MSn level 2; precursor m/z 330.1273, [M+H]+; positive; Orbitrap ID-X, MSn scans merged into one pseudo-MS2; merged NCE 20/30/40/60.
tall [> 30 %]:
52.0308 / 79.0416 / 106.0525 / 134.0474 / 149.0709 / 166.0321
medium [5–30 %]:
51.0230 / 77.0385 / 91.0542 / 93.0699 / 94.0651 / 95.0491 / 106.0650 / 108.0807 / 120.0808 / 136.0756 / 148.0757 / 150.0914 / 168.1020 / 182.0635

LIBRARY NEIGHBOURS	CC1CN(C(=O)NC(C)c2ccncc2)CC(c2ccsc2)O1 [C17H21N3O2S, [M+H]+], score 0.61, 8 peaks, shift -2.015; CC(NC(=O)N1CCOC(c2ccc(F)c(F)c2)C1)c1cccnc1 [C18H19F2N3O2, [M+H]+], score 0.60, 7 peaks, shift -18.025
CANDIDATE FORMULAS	C17H19N3O2S (+0.7 ppm), C17H16F5N (-0.8 ppm), C13H22ClF2NO4 (-1.6 ppm); 26 CHNOPSFCl formulas within 5 ppm
FORMULA	C17H19N3O2S
CLASS	Organoheterocyclic compounds > Benzimidazoles
GROUPS	methoxy; thioether; benzene ring; pyridine; imidazole
SMILES	COc1ccc2nc(SCc3ncc(C)c(OC)c3C)[nH]c2c1
NAME	Ufiprazole
